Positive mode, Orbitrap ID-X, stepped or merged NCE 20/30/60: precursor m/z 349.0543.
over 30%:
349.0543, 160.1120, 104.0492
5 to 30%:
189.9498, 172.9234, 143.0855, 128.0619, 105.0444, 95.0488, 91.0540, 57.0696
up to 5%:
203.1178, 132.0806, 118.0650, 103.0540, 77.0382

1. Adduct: [M+H]+
2. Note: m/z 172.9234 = C5H2BrO2+
3. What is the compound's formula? C16H17BrN2O2
4. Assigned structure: CCCCC(=NNC(=O)c1ccc(Br)o1)c1ccccc1
